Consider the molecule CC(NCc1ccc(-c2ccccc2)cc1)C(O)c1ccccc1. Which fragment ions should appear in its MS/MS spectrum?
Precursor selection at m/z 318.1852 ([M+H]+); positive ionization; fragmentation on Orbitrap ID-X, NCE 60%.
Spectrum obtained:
INTENSE (30-100%) at m/z 167.0854 [C13H11+].
MODERATE (5-30%) at m/z 152.0620 [C12H8+]; 165.0699 [C13H9+].
FAINT (0-5%) at m/z 166.0779 [C13H10+].
